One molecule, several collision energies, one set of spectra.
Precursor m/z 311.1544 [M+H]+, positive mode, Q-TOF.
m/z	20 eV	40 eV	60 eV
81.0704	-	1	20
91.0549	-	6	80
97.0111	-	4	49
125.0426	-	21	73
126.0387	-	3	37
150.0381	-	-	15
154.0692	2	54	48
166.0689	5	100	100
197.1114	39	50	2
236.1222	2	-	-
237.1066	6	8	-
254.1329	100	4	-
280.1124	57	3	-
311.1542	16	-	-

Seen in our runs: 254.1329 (C12H20N3OS+) tops the low-energy scan, 166.0689 (C9H12NS+) tops the high-energy scan.
Question: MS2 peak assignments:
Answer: 280.1124 C13H18N3O2S+, 254.1329 C12H20N3OS+, 197.1114 C10H17N2S+, 166.0689 C9H12NS+, 154.0692 C8H12NS+, 150.0381 C8H8NS+, 126.0387 C6H8NS+, 125.0426 C7H9S+
Question: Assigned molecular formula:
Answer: C14H22N4O2S
Question: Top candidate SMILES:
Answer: CNC(=O)NCC(=O)N(C)CC1CCCc2sc(C)nc21
